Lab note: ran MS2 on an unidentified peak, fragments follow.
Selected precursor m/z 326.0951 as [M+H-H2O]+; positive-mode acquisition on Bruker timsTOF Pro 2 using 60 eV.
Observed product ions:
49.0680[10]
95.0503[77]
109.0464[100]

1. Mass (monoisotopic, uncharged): 343.0987
2. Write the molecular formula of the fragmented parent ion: C16H18ClFNO3+
3. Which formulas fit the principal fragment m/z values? 109.0464 C7H6F+
4. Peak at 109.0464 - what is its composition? C7H6F+
5. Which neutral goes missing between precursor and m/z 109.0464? C9H12ClNO3
6. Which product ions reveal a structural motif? 109.0464 = fluorobenzyl
7. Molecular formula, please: C16H19ClFNO4
8. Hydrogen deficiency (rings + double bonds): 7
9. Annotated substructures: carboxylic acid, amide, benzene ring, aryl fluoride, aryl chloride
10. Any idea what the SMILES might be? O=C(Cc1ccc(F)cc1Cl)NCC(C(=O)O)C1CCOCC1
